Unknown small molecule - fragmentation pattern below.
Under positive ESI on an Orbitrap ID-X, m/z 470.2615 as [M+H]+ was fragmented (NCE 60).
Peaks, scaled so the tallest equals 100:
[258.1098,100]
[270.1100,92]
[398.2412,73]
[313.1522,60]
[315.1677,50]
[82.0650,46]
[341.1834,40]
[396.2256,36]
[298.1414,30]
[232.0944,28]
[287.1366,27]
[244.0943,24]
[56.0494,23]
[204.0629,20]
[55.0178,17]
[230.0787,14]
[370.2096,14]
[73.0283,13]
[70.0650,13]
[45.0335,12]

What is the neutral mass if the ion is [M+H]+? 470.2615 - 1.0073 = 469.2542 Da.
5 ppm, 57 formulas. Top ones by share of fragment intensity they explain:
C22H39N5O2S2 -0.6 ppm, 100%
C18H36FN5O8 -1.2 ppm, 100%
C22H31N9O3 -1.6 ppm, 100%
C24H34F3N3O3 -2.1 ppm, 100%
Candidate C22H31N9O3 preferred (-1.6 ppm, RDBE 12); candidates such as C22H39N5O2S2 achieve the same coverage only with more heteroatom kinds.
Given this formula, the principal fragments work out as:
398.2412 C19H28N9O+, loss of C3H4O2
396.2256 C19H26N9O+, loss of C3H6O2
341.1834 C16H21N8O+, loss of C6H11NO2
315.1677 C14H19N8O+, loss of C8H13NO2
313.1522 C14H17N8O+, loss of C8H15NO2
298.1414 C14H16N7O+, loss of C8H16N2O2
287.1366 C12H15N8O+, loss of C10H17NO2
270.1100 C12H12N7O+, loss of C10H20N2O2
82.0650 C5H8N+, loss of C17H24N8O3
Matched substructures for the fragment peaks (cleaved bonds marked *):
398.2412 *N1CCC(c2nc(-c3cnc(N)c(-c4nnc(C(C)(C)C)o4)n3)n(CC)n2)CC1
396.2256 *N1CCC(c2nc(-c3cnc(N)c(-c4nnc(C(C)(C)C)o4)n3)n(CC)n2)CC1
315.1677 *c1nc(-c2cnc(N)c(-c3nnc(C(C)(C)C)o3)n2)n(CC)n1
313.1522 *c1nc(-c2cnc(N)c(-c3nnc(C(C)(C)C)o3)n2)n(CC)n1
Pretty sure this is c1(C2CCN(C(=O)CCO)CC2)nc(-c2cnc(N)c(-c3nnc(C(C)(C)C)o3)n2)n(CC)n1 - formula checks out as C22H31N9O3.
